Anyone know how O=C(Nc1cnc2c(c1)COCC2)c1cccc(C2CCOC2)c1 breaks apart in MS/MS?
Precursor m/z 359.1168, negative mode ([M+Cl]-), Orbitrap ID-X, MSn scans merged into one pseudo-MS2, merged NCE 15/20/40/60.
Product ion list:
41.9983 [11%] 145.0406 [10%] 149.0719 [5%] 254.9859 [5%] 274.9915 [4%] 293.1294 [63%] 323.1399 [100%] 359.1164 [5%]
